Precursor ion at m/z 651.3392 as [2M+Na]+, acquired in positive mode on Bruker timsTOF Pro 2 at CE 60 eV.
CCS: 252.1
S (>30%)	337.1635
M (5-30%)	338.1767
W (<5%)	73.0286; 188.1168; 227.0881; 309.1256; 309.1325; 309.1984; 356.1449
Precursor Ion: C34H44N8NaO4+
Formula: C17H22N4O2
Groups: amide; pyridine; pyrrolidine; pyrazole
Smiles: O(CC)c1ncccc1C(=O)N1CCCC1Cn1cc(C)cn1
